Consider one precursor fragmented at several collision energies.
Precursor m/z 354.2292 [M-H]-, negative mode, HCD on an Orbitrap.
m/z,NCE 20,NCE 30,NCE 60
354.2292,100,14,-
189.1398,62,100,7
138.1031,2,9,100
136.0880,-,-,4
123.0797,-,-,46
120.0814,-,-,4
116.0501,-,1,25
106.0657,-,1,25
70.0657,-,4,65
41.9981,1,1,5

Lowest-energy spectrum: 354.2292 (C20H28N5O-) on top. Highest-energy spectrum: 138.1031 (C7H12N3-) on top.
fragments	189.1398 C12H17N2-, 138.1031 C7H12N3-, 123.0797 C6H9N3-, 116.0501 C8H6N-, 106.0657 C7H8N-, 70.0657 C4H8N-
formula	C20H29N5O
smiles	CCCc1cc(NC(=O)N2Cc3ccccc3N(C)CC2CC)n(C)n1
